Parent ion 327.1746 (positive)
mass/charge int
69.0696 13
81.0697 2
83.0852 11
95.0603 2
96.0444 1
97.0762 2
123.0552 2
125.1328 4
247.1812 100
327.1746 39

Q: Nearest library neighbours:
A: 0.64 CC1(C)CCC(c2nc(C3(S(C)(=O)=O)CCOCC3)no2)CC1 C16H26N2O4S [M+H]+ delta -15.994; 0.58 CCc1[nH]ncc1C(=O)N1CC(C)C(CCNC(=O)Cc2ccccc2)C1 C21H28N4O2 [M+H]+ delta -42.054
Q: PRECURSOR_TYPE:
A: [M+H]+
Q: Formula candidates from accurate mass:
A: C13H27FN2O4S (-0.7 ppm), C16H26N2O3S (+2.8 ppm), C14H28FO5P (+4.6 ppm), C16H23FN2O4 (+9.6 ppm); 37 CHNOPSFCl formulas within 10 ppm
Q: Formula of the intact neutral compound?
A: C16H26N2O3S
Q: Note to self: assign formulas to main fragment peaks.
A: 247.1812 C15H23N2O+; 83.0852 C6H11+; 69.0696 C5H9+
Q: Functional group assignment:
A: sulfone
Q: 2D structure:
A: CC(C)C1CCC(c2nc(C3(S(C)(=O)=O)CCC3)no2)CC1
Q: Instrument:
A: Bruker timsTOF Pro 2
Q: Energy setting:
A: stepped 20/40/60 eV
Q: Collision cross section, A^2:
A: 180.9
